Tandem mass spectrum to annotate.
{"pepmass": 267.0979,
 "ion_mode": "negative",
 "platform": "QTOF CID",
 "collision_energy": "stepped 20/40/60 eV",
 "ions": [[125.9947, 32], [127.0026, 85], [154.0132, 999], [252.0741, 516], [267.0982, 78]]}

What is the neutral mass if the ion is [M-H]-? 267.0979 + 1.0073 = 268.1052 Da.
Exam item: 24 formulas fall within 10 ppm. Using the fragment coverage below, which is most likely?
C7H17ClN6O3 +0.4 ppm, 32%
C13H17FN2OS +2.3 ppm, 100%
C8H12N8O3 +7.2 ppm, 68%
C6H14F2N8S +8.0 ppm, 68%
C8H20N4O2S2 +9.0 ppm, 61%
Chosen: C13H17FN2OS. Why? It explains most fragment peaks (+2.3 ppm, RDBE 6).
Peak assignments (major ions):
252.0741 C12H13FN2OS-, loss of a methyl radical (CH3)
154.0132 C7H5FNS-, loss of C6H11NO
127.0026 C6H4FS-, loss of C7H12N2O
125.9947 C6H3FS-, loss of C7H13N2O
Assigned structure C1(CNC(=O)CNc2ccc(SC)c(F)c2)CC1; molecular formula C13H17FN2OS.
